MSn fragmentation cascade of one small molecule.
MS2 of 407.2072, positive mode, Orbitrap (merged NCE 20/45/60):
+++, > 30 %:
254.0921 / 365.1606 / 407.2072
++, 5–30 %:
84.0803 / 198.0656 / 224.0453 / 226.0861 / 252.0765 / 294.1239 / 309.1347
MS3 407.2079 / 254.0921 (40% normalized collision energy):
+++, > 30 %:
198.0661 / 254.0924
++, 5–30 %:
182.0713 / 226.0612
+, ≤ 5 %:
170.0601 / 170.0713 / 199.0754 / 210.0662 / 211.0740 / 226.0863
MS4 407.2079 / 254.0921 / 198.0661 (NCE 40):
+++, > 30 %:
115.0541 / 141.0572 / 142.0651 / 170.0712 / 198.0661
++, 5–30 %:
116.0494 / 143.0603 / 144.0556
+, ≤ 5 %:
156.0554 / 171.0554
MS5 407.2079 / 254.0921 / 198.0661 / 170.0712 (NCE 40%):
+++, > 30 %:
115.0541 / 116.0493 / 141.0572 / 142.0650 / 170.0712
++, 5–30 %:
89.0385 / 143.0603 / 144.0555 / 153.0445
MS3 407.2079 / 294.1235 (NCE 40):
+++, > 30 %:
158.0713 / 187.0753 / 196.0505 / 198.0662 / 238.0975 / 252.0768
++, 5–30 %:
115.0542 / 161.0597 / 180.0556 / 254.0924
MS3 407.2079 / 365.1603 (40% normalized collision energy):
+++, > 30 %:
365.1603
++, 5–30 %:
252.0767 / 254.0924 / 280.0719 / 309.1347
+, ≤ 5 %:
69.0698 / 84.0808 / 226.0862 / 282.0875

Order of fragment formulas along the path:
C23H27N4O3+, minus C9H15NO gives C14H12N3O2+, minus C3H4O gives C11H8N3O+, minus CO gives C10H8N3+
C23H27N4O3+, minus C6H11NO gives C17H16N3O2+
C23H27N4O3+, minus C3H6 gives C20H21N4O3+
- Which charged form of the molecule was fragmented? [M+H]+
- Provide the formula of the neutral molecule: C23H26N4O3
- SMILES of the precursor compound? CC1CCN(C(=O)c2cc(-c3ccc4c(c3)OCCO4)nc3c2cnn3C(C)C)C1
